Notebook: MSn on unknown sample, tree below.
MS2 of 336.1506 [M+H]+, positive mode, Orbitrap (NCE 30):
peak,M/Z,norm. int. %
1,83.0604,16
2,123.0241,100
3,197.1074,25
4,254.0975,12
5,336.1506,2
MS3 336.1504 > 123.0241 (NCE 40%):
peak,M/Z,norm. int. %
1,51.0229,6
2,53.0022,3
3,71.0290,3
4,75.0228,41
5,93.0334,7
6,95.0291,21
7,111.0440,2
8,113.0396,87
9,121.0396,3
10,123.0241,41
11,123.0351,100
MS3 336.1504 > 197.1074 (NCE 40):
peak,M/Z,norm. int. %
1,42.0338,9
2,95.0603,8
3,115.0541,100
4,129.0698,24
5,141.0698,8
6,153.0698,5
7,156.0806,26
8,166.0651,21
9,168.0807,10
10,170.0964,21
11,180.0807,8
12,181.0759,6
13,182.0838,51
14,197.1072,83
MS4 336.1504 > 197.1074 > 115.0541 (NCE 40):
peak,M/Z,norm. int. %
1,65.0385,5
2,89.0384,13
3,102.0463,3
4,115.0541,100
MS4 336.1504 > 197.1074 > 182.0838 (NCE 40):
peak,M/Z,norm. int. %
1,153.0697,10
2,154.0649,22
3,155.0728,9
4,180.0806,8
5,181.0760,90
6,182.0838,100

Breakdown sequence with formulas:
C20H19FN3O+ -(C13H15N3)-> C7H4FO+
C20H19FN3O+ -(C7H6FNO)-> C13H13N2+ -(C4H6N2)-> C9H7+
C20H19FN3O+ -(C7H6FNO)-> C13H13N2+ -(CH3)-> C12H10N2+
formula: C20H18FN3O
smiles: Cn1cc(C2CN(C(=O)c3ccccc3F)Cc3ccccc32)cn1
